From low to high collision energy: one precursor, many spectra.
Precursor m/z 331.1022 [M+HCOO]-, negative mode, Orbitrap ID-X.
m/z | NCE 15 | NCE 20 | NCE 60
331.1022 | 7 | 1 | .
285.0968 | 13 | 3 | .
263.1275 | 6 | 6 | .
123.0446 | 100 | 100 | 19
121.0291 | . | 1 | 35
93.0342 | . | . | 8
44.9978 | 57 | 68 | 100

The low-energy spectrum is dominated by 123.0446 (C7H7O2-), the high-energy spectrum by 44.9978 (CHO2-).
fragments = 285.0968 C13H17O7-; 123.0446 C7H7O2-; 121.0291 C7H5O2-; 44.9978 CHO2-
formula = C13H18O7
class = Carbohydrates and carbohydrate conjugates
smiles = OCc1ccccc1OC1OC(CO)C(O)C(O)C1O
name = salicin
